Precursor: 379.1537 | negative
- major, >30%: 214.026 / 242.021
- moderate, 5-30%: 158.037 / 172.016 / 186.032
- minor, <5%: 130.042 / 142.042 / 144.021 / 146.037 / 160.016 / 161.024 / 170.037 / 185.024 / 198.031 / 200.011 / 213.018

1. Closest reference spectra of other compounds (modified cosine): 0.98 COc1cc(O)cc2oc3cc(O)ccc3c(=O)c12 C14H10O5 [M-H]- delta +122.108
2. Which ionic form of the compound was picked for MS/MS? [M-H]-
3. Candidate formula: C23H24O5
4. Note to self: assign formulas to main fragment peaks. 242.021 C13H6O5-; 214.026 C12H6O4-; 198.031 C12H6O3-
5. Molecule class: 1-benzopyrans
6. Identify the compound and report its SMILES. c1(O)cc(O)c2c(=O)c3cc(OCC=C(C)CCC=C(C)C)ccc3oc2c1
7. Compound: 7-[(2E)-3,7-dimethylocta-2,6-dienoxy]-1,3-dihydroxyxanthen-9-one
8. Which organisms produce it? Cratoxylum cochinchinense
9. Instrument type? Orbitrap ID-X
10. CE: NCE 60
